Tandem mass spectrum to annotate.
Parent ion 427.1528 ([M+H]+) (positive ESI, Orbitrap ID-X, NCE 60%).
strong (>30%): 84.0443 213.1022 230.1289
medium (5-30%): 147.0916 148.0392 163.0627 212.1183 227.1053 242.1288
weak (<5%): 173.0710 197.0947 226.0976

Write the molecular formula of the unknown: C22H23ClN4O3. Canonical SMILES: c1c(NC(=O)Cn2c(Nc3cc(C)cc(C)c3)nc(C)cc2=O)ccc(OC)c1Cl.
